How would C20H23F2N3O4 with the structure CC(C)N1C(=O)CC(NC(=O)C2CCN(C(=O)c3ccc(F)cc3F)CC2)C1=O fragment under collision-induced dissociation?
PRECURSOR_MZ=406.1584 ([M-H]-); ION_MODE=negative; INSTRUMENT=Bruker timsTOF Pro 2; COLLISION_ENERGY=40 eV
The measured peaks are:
strong (>30%): 113.021 [C6H3F2-] 162.037 229.078 [C13H10FN2O-] 230.063 [C13H9FNO2-] 267.095 [C13H13F2N2O2-] 293.112 [C15H15F2N2O2-]
medium (5-30%): 110.060 [C6H8NO-] 113.073 [C5H9N2O-] 150.036 [C8H5FNO-] 247.090 249.084 [C13H11F2N2O-] 321.107 [C16H15F2N2O3-]
Collision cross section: 200.4
